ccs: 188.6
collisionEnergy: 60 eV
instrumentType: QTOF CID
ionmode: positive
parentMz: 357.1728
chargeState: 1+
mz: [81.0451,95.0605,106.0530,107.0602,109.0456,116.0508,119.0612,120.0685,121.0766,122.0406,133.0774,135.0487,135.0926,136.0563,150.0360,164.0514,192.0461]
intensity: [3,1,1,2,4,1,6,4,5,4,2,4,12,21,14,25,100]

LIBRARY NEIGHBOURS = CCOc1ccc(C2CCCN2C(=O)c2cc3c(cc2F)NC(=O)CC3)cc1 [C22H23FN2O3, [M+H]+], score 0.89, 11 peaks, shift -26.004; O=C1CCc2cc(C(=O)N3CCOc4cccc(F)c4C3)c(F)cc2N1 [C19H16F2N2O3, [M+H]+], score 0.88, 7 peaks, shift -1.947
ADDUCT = [M+H]+
FORMULA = C19H21FN4O2
SMILES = CN(CC1CCc2nccn2C1)C(=O)c1cc2c(cc1F)NC(=O)CC2
